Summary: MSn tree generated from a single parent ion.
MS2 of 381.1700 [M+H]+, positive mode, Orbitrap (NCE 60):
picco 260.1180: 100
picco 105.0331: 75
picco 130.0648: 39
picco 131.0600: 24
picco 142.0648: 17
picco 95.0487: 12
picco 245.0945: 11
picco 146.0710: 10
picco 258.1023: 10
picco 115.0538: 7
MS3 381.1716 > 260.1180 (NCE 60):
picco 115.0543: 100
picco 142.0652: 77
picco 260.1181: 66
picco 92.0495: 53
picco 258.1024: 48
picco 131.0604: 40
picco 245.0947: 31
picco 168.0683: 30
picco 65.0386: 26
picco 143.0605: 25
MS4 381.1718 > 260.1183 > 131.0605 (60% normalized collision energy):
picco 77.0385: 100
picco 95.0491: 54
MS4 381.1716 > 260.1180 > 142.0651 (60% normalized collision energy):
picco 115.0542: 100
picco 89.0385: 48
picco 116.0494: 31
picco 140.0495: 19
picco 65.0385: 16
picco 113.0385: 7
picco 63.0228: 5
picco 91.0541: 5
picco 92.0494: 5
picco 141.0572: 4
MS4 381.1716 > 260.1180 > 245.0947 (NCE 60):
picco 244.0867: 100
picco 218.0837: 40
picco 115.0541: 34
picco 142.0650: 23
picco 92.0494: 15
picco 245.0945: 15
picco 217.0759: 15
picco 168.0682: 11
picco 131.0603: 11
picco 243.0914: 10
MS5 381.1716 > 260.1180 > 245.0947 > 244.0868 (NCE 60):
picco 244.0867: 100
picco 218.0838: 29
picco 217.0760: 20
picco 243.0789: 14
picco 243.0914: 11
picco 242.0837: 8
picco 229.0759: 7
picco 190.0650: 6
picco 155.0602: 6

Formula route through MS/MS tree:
C24H21N4O+ -(C7H7NO)-> C17H14N3+ -(C9H7N)-> C8H7N2+
C24H21N4O+ -(C7H7NO)-> C17H14N3+ -(C7H6N2)-> C10H8N+
C24H21N4O+ -(C7H7NO)-> C17H14N3+ -(CH3)-> C16H11N3+ -(H)-> C16H10N3+
Best-fit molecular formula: C24H20N4O
Inferred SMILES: O=C(NC(Cc1c[nH]c2ccccc12)c1nc2ccccc2[nH]1)c1ccccc1
